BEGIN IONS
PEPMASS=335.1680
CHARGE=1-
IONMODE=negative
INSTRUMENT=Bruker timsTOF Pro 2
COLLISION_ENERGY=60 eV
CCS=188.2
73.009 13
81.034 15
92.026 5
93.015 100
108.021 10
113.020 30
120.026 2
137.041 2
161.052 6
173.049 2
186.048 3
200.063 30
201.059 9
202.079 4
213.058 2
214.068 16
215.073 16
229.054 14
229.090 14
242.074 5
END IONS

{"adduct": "[M-H]-", "formula": "C17H22F2N4O", "groups": "urea, benzene ring, pyrazole, aryl fluoride", "smiles": "CC(c1cc(F)ccc1F)N(C)C(=O)Nc1cnn(C(C)(C)C)c1"}
